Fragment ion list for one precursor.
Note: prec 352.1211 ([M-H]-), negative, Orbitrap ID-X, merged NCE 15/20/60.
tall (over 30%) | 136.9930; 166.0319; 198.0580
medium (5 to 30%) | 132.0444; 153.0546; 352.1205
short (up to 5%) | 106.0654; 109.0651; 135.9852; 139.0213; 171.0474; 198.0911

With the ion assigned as [M-H]-, the free molecule has mass 352.1211 + 1.0073 = 353.1284.
formula_candidates=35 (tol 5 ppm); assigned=C17H23NO5S; error=-3.7 ppm; rdbe=7
The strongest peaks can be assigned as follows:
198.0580 C9H12NO2S-, loss of C8H10O3
166.0319 C8H8NOS-, loss of C9H14O4
153.0546 C8H9O3-, loss of C9H13NO2S
136.9930 C6H3NOS-, loss of C11H19O4
132.0444 C8H6NO-, loss of C9H16O4S
Each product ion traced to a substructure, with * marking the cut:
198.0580 *Nc1sc(CCC)cc1C(=O)OC
153.0546 *C(=O)C1CCCCC1C(=O)O
The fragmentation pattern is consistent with CCCc1cc(C(=O)OC)c(NC(=O)C2CCCCC2C(=O)O)s1, formula C17H23NO5S.
Which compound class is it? Thiophene carboxylic acids and derivatives
